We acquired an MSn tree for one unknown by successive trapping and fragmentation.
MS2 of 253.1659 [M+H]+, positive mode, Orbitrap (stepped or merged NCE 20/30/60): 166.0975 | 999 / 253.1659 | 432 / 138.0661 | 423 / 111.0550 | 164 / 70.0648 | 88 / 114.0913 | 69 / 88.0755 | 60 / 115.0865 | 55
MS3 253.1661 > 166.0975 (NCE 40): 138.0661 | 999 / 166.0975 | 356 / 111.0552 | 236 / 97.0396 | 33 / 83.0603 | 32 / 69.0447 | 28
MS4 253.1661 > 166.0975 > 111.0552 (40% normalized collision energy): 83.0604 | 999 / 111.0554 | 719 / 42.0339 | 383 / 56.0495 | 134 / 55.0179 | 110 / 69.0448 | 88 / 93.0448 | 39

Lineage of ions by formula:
C12H21N4O2+ -(C4H9NO)-> C8H12N3O+ -(C3H5N)-> C5H7N2O+
State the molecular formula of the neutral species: C12H20N4O2
SMILES: C1CN(c2nccn(CC)c2=O)CCN1CCO
